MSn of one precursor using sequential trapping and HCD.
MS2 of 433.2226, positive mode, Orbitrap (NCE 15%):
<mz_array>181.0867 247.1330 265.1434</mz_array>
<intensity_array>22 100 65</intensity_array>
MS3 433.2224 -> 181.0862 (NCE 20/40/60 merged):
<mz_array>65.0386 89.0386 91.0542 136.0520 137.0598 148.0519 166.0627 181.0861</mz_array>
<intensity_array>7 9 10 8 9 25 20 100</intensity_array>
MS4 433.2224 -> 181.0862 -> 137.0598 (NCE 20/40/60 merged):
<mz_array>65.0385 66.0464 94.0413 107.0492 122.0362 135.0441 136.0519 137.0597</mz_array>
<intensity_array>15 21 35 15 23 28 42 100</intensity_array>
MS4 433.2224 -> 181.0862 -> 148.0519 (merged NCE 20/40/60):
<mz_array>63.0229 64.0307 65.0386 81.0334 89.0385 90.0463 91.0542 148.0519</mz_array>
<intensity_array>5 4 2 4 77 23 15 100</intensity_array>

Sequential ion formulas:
C24H33O7+ -(C14H20O4)-> C10H13O3+ -(C2H4O)-> C8H9O2+
C24H33O7+ -(C14H20O4)-> C10H13O3+ -(CH5O)-> C9H8O2+
Question: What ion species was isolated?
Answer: [M+H]+
Question: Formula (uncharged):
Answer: C24H32O7
Question: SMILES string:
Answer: COc1cc(C2OC(c3cc(OC)c(OC)c(OC)c3)C(C)C2C)cc(OC)c1OC
Question: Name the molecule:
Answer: (2R,3R,4R,5R)-3,4-dimethyl-2,5-bis(3,4,5-trimethoxyphenyl)oxolane
Question: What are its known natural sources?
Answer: Virola surinamensis, Piper solmsianum, Beilschmiedia tsangii, among others
